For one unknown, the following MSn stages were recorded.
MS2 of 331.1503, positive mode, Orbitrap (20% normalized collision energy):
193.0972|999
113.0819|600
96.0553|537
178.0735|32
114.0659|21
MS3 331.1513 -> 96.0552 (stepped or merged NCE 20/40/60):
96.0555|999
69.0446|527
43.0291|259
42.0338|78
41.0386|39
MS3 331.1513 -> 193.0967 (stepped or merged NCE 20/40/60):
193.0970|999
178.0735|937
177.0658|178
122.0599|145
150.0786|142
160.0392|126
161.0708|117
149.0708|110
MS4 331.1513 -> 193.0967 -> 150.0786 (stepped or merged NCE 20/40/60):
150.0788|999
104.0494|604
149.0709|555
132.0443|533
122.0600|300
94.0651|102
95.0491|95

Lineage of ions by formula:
C15H19N6O3+ -(C11H13N3O3)-> C4H6N3+
C15H19N6O3+ -(C5H6N4O)-> C10H13N2O2+ -(C2H3O)-> C8H10N2O+
ADDUCT	[M+H]+
FORMULA	C15H18N6O3
SMILES	COc1cc2c(cc1NC(=O)NCc1cnn(C)n1)NC(=O)CC2
